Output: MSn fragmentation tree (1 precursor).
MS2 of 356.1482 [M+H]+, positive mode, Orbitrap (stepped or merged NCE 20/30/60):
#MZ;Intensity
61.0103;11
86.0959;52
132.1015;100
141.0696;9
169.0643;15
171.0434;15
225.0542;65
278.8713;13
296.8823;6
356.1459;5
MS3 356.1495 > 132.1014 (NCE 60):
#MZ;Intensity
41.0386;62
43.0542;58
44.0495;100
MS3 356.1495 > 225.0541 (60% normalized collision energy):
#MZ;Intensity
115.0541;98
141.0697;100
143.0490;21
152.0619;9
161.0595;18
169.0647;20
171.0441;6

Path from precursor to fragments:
C20H22NO5+ -(C14H8O3)-> C6H14NO2+
C20H22NO5+ -(C6H13NO2)-> C14H9O3+
Question: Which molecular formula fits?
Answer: C20H21NO5
Question: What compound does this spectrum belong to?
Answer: N-[(3-HYDROXY-6-OXO-6H-BENZO[C]CHROMEN-4-YL)METHYL]-L-LEUCINE
Question: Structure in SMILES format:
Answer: C(=O)(O)C(CC(C)C)NCc1c(O)ccc2c1oc(=O)c1ccccc12
